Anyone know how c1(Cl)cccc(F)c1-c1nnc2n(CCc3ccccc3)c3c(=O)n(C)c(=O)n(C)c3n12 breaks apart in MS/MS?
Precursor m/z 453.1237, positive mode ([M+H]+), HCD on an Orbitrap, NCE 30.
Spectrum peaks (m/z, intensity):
> 105.0693=26 [C8H9+]
> 194.0668=11
> 213.1131=4
> 241.1077=3
> 298.1298=100
